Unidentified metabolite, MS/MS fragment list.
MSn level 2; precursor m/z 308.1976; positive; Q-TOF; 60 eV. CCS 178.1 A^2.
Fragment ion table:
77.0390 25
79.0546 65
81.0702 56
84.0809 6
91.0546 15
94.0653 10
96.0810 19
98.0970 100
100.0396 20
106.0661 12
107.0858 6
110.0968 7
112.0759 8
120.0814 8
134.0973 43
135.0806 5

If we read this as [M+H]+, the neutral should be 308.1976 - 1.0073 = 307.1903 Da.
With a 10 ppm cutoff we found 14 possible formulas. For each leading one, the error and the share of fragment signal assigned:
C9H25N9OS +0.2 ppm, 68%
C16H25N3O3 +2.4 ppm, 100%
C14H22FN7 -5.7 ppm, 95%
C10H26N7O2P +5.7 ppm, 73%
C9H22FN9O2 +7.4 ppm, 73%
The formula C16H25N3O3 best accounts for the observed fragments, at +2.4 ppm and RDBE 6.
Annotated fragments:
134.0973 C9H12N+, loss of C7H14N2O3
106.0661 C7H8N+, loss of C9H18N2O3
98.0970 C6H12N+, loss of C10H14N2O3
96.0810 C6H10N+, loss of C10H16N2O3
81.0702 C6H9+, loss of C10H17N3O3
79.0546 C6H7+, loss of C10H19N3O3
77.0390 C6H5+, loss of C10H21N3O3
Our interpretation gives (3S,4S)-1-[3-(5-tert-butyl-1,3-oxazol-2-yl)propanoyl]-4-methylpyrrolidine-3-carboxamide (C16H25N3O3): CC1CN(C(=O)CCc2ncc(C(C)(C)C)o2)CC1C(N)=O
Isomers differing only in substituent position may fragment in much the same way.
